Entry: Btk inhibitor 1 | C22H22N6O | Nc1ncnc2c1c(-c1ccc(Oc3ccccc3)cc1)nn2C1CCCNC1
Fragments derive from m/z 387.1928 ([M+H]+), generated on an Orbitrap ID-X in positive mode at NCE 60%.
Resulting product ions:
304.120 999 C17H14N5O+
84.081 992 C5H10N+
56.050 237 C3H6N+
287.094 129 C17H11N4O+
183.079 60
209.046 56 C11H5N4O+
55.054 54 C4H7+
277.109 48 C16H13N4O+
184.075 43
111.044 28
65.039 27 C5H5+
211.086 24
